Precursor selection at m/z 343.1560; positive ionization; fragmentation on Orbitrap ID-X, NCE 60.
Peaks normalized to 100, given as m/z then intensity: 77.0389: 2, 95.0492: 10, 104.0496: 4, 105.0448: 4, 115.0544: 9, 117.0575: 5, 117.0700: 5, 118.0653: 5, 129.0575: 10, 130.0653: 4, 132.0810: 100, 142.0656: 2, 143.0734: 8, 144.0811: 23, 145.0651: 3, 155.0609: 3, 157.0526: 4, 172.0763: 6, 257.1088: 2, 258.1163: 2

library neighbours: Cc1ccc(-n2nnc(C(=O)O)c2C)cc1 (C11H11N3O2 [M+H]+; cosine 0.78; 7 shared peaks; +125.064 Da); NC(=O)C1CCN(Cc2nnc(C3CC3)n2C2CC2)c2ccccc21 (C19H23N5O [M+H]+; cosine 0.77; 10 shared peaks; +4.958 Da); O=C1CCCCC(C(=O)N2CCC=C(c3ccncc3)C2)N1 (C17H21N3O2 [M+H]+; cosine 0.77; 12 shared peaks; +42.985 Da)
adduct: [M+H]+
neutral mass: 342.1481
candidate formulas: C14H24F2O7 (-0.8 ppm), C21H18N4O (+1.9 ppm), C14H28Cl2N2O3 (+3.0 ppm), C11H16F2N10O (+3.1 ppm); 29 CHNOPSFCl formulas within 5 ppm
formula: C21H18N4O
precursor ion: C21H19N4O+
fragments: 172.0763 C11H10NO+; 144.0811 C10H10N+; 143.0734 C10H9N+
rdbe: 15
smiles: CCc1c(C(=O)Nc2ccc3ccccc3c2)nnn1-c1ccccc1
name: 5-ethyl-N-(2-naphthyl)-1-phenyl-1H-1,2,3-triazole-4-carboxamide
